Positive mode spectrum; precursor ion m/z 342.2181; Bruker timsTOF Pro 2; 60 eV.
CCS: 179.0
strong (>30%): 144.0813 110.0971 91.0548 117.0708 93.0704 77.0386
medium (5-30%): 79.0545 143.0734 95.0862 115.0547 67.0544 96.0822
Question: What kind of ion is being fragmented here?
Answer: [M+H]+
Question: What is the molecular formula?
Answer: C20H27N3O2
Question: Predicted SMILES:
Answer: O=C(NCCc1ccc2[nH]ccc2c1)N1CCCC2(CCOCC2)C1
Question: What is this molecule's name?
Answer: N-[2-(1H-indol-5-yl)ethyl]-9-oxa-2-azaspiro[5.5]undecane-2-carboxamide
